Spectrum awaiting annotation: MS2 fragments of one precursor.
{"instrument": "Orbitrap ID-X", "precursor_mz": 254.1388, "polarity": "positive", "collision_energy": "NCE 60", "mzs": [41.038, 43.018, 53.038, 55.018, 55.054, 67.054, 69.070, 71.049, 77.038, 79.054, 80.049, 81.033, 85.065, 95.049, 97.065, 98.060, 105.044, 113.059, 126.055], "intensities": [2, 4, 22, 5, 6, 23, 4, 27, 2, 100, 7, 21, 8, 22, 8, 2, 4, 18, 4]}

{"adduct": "[M+H]+", "precursor_ion": "C13H20NO4+", "fragments": "79.054 C6H7+, 71.049 C4H7O+, 67.054 C5H7+", "formula": "C13H19NO4", "groups": "ester; amide; methoxy", "smiles": "COC(=O)C1CCC1C(=O)NC1CC2CCC1O2"}
